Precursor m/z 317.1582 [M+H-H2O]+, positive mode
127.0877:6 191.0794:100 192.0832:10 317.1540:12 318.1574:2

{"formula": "C14H21F3N4O2", "fragments": "191.0794 C8H10F3N2+; 127.0877 C6H11N2O+", "rdbe": "5", "smiles": "Cc1nn(C)c(C)c1C(NC(=O)NCC1(CO)CC1)C(F)(F)F", "instrument": "Bruker timsTOF Pro 2", "collision_energy": "20 eV", "ccs": "168.2"}
